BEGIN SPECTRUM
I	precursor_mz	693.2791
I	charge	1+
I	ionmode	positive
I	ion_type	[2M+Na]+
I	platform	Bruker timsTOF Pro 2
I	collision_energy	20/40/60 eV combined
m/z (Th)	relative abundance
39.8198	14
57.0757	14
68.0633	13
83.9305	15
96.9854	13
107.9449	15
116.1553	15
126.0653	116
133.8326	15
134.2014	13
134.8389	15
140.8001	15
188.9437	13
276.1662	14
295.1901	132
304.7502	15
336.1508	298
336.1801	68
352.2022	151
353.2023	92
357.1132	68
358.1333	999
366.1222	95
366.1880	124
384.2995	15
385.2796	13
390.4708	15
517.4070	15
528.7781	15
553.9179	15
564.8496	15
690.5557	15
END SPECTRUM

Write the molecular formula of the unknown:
C17H19F2N3O2
What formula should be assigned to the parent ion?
C34H38F4N6NaO4+
Note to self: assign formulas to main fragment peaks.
358.1333 C17H19F2N3NaO2+
Inferred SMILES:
c1(F)cc(OCC(=O)N2CCCC(c3cc(C)n[nH]3)C2)ccc1F
